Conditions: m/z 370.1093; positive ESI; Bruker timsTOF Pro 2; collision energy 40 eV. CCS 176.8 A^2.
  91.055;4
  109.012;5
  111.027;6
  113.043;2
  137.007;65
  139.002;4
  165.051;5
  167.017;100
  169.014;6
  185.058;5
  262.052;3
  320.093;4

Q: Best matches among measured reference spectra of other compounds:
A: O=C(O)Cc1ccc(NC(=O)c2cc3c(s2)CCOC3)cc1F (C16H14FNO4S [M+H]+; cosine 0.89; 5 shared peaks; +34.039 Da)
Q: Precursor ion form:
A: [M+H]+
Q: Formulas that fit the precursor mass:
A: C18H18F3NO2S (+2.7 ppm), C11H22ClF2NO8 (+4.9 ppm), C15H20Cl2F3N3 (+9.2 ppm); 119 CHNOPSFCl formulas within 10 ppm
Q: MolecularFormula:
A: C18H18F3NO2S
Q: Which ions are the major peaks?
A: 262.052 C11H11F3NOS+, 185.058 C10H8F3+, 167.017 C8H7O2S+, 165.051 C10H7F2+
Q: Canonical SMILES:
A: O=C(NC(CCc1ccccc1)C(F)(F)F)c1cc2c(s1)CCOC2
